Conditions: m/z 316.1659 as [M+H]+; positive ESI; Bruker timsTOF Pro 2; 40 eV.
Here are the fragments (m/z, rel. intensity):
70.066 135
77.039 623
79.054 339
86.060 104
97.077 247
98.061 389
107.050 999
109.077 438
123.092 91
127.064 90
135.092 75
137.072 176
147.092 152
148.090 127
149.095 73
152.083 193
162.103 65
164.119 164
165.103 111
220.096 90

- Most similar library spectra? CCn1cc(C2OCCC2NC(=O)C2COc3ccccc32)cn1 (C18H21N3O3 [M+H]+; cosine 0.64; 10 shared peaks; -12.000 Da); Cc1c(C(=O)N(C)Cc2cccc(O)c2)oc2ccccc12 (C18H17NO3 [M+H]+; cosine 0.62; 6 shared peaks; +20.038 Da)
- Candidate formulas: C17H21N3O3 (+1.1 ppm), C14H22FN3O4 (-2.6 ppm), C14H28ClF2NS (-4.1 ppm), C15H18FN7 (-6.8 ppm); 34 CHNOPSFCl formulas within 10 ppm
- Which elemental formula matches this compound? C17H21N3O3
- Unsaturation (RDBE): 9
- Structure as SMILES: Cc1c(C2OCCC2NC(=O)COc2ccccc2)cnn1C
